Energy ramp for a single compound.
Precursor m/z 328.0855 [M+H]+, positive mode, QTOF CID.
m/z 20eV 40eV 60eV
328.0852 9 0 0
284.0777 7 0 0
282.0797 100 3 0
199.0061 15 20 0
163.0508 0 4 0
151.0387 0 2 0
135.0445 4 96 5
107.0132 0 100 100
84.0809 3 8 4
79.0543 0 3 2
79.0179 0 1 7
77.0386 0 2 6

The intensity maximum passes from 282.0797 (C13H16NO4S+) at low energy to 107.0132 (C6H3O2+) at high energy.
FRAGMENTS: 282.0797 C13H16NO4S+, 199.0061 C8H7O4S+, 135.0445 C8H7O2+, 107.0132 C6H3O2+
FORMULA: C14H17NO6S
SMILES: CC1CCC(C(=O)O)N1S(=O)(=O)c1cccc2c1OCCO2
